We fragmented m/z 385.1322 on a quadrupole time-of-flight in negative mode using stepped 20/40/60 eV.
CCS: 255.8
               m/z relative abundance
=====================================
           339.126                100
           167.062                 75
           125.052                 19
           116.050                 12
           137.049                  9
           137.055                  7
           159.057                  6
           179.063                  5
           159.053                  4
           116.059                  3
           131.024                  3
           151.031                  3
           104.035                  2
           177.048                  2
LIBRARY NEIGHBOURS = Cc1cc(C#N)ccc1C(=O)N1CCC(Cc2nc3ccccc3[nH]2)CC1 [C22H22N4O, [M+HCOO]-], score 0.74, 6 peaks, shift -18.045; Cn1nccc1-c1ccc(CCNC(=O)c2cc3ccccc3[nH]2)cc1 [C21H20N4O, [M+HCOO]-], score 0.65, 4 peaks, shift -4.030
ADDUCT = [M+HCOO]-
CANDIDATE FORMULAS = C20H21ClN2O (-0.7 ppm), C18H17FN4O2 (+1.3 ppm), C13H18ClFN8 (+3.8 ppm), C13H24O10 (-8.7 ppm); 59 CHNOPSFCl formulas within 10 ppm
FORMULA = C18H17FN4O2
PRECURSOR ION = C19H18FN4O4-
SMILES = CC(=O)Nc1ccc(F)c(NCc2nnc(Cc3ccccc3)o2)c1
